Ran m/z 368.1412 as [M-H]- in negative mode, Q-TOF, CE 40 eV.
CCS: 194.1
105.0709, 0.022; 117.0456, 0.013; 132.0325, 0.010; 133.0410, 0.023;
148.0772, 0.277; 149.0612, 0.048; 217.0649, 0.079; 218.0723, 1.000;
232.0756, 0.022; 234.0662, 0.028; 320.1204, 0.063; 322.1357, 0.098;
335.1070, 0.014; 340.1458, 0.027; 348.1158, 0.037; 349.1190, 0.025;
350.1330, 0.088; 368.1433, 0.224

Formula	C23H19N3O2
Fragments	350.1330 C23H16N3O-; 322.1357 C22H16N3-; 320.1204 C22H14N3-; 218.0723 C14H8N3-; 148.0772 C9H10NO-
Smiles	Cc1cccc(C(=O)Nc2ccccc2-c2nc3ccccc3nc2O)c1C
